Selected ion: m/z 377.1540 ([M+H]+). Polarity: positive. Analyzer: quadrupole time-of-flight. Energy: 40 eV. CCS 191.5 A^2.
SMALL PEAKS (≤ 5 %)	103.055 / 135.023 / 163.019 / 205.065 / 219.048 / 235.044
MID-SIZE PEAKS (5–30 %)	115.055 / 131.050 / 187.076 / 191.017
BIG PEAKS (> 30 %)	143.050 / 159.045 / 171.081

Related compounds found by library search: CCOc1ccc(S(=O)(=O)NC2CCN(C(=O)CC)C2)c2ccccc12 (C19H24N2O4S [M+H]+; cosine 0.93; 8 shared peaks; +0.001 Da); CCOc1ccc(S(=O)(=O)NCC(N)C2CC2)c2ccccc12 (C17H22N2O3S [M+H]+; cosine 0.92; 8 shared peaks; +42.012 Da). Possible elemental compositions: C19H24N2O4S (+2.8 ppm), C17H27ClFN2O2P (-4.1 ppm), C19H25ClN4S (-5.6 ppm); 109 CHNOPSFCl formulas within 10 ppm. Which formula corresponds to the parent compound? C19H24N2O4S. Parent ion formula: C19H25N2O4S+. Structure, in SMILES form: CCOc1ccc(S(=O)(=O)NC2CCN(C(C)C)C2=O)c2ccccc12.
